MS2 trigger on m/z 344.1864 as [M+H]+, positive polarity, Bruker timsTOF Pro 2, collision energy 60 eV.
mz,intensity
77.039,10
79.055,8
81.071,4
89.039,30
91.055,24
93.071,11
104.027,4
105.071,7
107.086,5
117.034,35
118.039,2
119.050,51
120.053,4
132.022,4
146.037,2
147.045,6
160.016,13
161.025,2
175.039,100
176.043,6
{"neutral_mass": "343.1784", "precursor_ion": "C20H26NO4+", "formula": "C20H25NO4", "smiles": "COc1cccc2cc(C(=O)N3CCC4(CCC(O)CC4)CC3)oc12"}
